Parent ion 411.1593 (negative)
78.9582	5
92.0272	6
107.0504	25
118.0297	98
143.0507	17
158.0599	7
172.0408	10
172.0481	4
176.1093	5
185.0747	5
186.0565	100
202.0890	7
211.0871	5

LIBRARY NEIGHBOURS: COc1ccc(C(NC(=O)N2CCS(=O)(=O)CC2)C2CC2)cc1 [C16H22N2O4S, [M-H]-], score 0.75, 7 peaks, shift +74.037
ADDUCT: [M+HCOO]-
NEUTRAL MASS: 366.1613
CANDIDATE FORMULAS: C18H26N2O4S (-0.6 ppm), C18H23F5O2 (-2.0 ppm), C13H21F3N6O3 (-4.4 ppm), C12H24FN6O4P (+8.3 ppm), C10H23ClN10O3 (-8.8 ppm); 76 CHNOPSFCl formulas within 10 ppm
FORMULA: C18H26N2O4S
FRAGMENTS: 186.0565 C11H8NO2-, 143.0507 C10H7O-, 107.0504 C7H7O-
SMILES: COc1ccc(C(NC(=O)N(CCS(C)(=O)=O)C2CC2)C2CC2)cc1
NAME: 3-cyclopropyl-1-[cyclopropyl(4-methoxyphenyl)methyl]-3-(2-methanesulfonylethyl)urea
INSTRUMENT: Bruker timsTOF Pro 2
COLLISION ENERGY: 60 eV
CCS: 199.3
